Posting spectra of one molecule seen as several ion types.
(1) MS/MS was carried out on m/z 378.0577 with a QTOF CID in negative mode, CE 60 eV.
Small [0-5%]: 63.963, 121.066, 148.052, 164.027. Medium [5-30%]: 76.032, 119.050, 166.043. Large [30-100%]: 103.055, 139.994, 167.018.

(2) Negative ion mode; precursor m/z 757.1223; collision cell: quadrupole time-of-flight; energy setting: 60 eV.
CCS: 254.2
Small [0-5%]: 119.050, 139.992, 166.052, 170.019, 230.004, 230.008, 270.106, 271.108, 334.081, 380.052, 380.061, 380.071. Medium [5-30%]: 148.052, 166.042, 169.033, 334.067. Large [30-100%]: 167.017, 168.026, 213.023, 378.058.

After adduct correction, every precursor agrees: 379.0650 from 378.0577 as [M-H]-, 379.0648 from 757.1223 as [2M-H]-.
Formula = C18H18ClNO4S
Fragments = from the [M-H]- precursor, 167.018 C8H7O2S-, 166.043 C9H9ClN-, 119.050 C8H7O-, 103.055 C8H7-, 76.032 C6H4-
Smiles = O=C(O)CCc1ccc(S(=O)(=O)N2CCCc3cc(Cl)ccc32)cc1
